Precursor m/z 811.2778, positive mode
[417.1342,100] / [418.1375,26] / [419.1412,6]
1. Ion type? [2M+Na]+
2. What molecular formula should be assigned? C21H19FN4O3
3. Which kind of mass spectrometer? Bruker timsTOF Pro 2
4. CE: 60 eV
5. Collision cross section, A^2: 270.9
